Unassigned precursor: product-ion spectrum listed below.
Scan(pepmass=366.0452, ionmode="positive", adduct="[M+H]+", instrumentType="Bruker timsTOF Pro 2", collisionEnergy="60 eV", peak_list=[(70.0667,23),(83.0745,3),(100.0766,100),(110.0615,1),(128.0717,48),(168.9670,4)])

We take [M+H]+, so the intact neutral weighs 366.0452 - 1.0073 = 365.0379 Da.
Allowing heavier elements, C15H16BrN3O3 fits at +1.2 ppm (RDBE 9).
Consistent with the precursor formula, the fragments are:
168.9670 C7H6Br+, loss of C8H11N3O3
128.0717 C6H10NO2+, loss of C9H7BrN2O
100.0766 C5H10NO+, loss of C10H7BrN2O2
83.0745 C5H9N+, loss of C10H8BrN2O3
70.0667 C4H8N+, loss of C11H9BrN2O3; pyrrolinium (proline/pyrrolidine immonium)
Formula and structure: C15H16BrN3O3; O=C(O)C1CCCN1Cc1nc(Cc2cccc(Br)c2)no1
